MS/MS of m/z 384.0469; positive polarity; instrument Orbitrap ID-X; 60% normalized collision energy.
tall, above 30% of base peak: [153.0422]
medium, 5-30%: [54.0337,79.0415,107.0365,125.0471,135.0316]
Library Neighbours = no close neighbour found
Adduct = [M+H]+
Formula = C15H8F7NO3
Fragments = 153.0422 C7H7NO3+, 135.0316 C7H5NO2+, 79.0415 C5H5N+
Name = Nelonemdaz
Smiles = Fc1c(F)c(CNc2ccc(O)c(C(=O)O)c2)c(F)c(F)c1C(F)(F)F
